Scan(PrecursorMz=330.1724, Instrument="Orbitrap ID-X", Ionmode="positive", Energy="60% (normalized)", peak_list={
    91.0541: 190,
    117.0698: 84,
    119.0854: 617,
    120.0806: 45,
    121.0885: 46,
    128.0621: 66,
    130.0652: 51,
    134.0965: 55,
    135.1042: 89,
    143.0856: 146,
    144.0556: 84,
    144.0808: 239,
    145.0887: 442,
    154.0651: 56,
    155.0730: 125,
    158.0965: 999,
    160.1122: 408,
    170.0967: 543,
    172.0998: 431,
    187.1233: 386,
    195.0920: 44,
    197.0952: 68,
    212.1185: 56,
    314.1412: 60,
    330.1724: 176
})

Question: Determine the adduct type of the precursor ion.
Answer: [M+H]+
Question: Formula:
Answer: C20H19N5
Question: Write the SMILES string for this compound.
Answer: Cc1cc(C)c(Nc2ccnc(Nc3ccc(C#N)cc3)n2)c(C)c1
Question: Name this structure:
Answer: Dapivirine
